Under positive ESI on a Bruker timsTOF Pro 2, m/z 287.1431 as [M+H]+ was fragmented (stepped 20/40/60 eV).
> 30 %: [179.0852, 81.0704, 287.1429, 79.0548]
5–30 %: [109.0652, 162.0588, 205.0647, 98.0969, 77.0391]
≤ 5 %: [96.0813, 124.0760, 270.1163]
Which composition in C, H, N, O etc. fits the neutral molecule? C13H22N2O3S. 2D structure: NS(=O)(=O)CC1CCCN(C(=O)C2CC2C2CC2)C1.
